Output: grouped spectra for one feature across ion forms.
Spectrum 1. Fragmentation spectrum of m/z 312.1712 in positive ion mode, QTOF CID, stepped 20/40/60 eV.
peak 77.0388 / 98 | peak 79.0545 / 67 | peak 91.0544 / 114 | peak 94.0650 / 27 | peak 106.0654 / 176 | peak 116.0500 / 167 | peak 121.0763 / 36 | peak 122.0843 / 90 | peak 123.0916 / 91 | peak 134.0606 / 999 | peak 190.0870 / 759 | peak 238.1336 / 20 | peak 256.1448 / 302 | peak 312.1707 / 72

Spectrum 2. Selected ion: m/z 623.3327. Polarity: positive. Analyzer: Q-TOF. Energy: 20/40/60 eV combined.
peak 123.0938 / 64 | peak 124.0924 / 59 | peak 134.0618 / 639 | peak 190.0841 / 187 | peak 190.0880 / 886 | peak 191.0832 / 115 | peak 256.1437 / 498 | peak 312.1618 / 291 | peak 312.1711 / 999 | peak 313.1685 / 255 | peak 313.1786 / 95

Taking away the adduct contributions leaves 311.1639 from 312.1712 as [M+H]+, 311.1627 from 623.3327 as [2M+H]+.
1. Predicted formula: C18H21N3O2
2. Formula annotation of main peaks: from the [M+H]+ precursor, 256.1448 C15H18N3O+, 190.0870 C11H12NO2+, 134.0606 C8H8NO+, 116.0500 C8H6N+, 106.0654 C7H8N+
3. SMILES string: CCC(=O)N(C)c1ccccc1C(=O)NCc1ccncc1C
